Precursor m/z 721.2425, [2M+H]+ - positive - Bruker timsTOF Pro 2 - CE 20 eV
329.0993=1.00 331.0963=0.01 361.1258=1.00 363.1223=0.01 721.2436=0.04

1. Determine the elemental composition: C15H24N2O4S2
